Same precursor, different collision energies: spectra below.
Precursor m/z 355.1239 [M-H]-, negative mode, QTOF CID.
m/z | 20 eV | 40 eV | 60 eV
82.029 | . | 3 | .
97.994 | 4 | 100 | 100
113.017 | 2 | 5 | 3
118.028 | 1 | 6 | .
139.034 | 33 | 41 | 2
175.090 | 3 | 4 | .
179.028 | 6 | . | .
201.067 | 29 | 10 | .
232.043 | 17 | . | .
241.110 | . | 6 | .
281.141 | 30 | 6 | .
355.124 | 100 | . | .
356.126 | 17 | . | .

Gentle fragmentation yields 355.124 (C18H19N4O2S-) as the main ion, while stronger fragmentation makes 97.994 (C3H2N2S-) the main ion.
For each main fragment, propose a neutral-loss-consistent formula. 232.043 C12H10NO2S-; 201.067 C11H9N2O2-; 139.034 C6H7N2S-; 97.994 C3H2N2S-. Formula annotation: C18H20N4O2S. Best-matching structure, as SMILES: C1CC1n1ccnc1SCC(=O)Nc1cccc(C(=O)NC2CC2)c1.
